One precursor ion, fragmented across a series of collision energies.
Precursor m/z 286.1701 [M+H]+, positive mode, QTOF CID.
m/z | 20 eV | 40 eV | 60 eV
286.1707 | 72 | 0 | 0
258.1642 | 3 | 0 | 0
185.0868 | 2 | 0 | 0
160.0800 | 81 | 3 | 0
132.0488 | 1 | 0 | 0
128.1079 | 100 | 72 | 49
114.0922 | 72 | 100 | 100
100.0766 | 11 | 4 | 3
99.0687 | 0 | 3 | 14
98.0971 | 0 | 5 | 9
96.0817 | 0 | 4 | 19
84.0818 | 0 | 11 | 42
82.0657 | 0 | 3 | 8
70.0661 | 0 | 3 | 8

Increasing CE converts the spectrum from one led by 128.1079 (C7H14NO+) to one led by 114.0922 (C6H12NO+).
Q: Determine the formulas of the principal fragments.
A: 160.0800 C7H14NOS+; 128.1079 C7H14NO+; 114.0922 C6H12NO+; 100.0766 C5H10NO+; 96.0817 C6H10N+; 84.0818 C5H10N+
Q: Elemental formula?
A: C12H23N5OS
Q: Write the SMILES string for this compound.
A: CC(C)Cn1nnnc1SCCN1CCOC(C)C1
